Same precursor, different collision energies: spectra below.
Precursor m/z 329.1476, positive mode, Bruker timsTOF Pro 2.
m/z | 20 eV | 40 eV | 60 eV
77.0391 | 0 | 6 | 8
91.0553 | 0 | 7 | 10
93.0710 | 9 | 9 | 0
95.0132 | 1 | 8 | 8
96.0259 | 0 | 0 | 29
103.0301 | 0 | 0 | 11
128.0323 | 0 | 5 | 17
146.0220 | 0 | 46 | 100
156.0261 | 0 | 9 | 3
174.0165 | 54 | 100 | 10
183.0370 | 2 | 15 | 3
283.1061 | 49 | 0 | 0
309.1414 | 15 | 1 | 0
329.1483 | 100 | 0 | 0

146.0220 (C6H3F3N+) becomes the base peak at high energy, while 329.1483 (C16H20F3N2O2+) holds that role at low energy.
Ionized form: [M+H]+. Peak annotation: 309.1414 C16H19F2N2O2+, 283.1061 C14H14F3N2O+, 183.0370 C8H5F2N2O+, 174.0165 C7H3F3NO+, 146.0220 C6H3F3N+. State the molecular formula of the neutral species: C16H19F3N2O2. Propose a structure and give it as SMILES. CCOC1CC2(CCN(C(=O)c3cccnc3C(F)(F)F)C2)C1.
